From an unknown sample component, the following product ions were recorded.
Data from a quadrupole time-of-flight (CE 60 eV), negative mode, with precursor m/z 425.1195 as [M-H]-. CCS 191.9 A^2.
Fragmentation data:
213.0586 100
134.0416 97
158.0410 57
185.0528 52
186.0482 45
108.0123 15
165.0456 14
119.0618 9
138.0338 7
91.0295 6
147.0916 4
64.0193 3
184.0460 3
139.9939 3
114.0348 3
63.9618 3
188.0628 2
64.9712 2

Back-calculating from [M-H]-, 425.1195 + 1.0073 yields a neutral mass of 426.1268 Da.
Accurate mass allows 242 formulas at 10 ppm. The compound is C20H19FN6O2S (-1.5 ppm, 14 rings plus double bonds).
Working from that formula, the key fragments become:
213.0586 C11H6FN4-, loss of C9H12N2O2S
108.0123 C2H6NO2S-, loss of C18H12FN5
For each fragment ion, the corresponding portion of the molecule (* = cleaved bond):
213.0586 *c1ccc2nnc(-c3cccc(F)c3)n2n1
108.0123 *S(=O)(=O)NCC
Conclusion: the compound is n1c(NCc2ccc(S(=O)(=O)NCC)cc2)ccc2nnc(-c3cccc(F)c3)n12, formula C20H19FN6O2S.
